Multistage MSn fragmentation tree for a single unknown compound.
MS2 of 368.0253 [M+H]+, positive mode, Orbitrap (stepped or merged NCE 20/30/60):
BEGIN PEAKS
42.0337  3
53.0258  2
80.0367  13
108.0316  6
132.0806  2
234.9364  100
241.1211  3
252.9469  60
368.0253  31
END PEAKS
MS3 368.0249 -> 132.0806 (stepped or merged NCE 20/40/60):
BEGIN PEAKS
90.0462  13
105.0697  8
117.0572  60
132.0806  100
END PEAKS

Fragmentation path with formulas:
C14H15IN3O+ -(C5H5IN2O)-> C9H10N+
- Empirical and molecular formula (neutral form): C14H14IN3O
- Give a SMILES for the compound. CC1Cc2ccccc2N1C(=O)c1nn(C)cc1I
